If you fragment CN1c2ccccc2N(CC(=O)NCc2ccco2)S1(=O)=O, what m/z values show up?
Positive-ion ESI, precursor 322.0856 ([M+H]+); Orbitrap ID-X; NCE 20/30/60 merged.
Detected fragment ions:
Peak m/z & rel_int & label \\
53.039 & 13 & C4H5+ \\
58.065 & 5 &  \\
81.033 & 100 & C5H5O+ \\
92.050 & 3 & C6H6N+ \\
133.064 & 6 &  \\
133.076 & 12 & C8H9N2+ \\
134.068 & 5 &  \\
160.997 & 2 &  \\
179.008 & 3 &  \\
181.004 & 8 &  \\
195.019 & 3 &  \\
197.037 & 5 & C8H9N2O2S+ \\
213.102 & 3 & C13H13N2O+ \\
217.024 & 6 &  \\
237.030 & 36 &  \\
322.083 & 20 &  \\
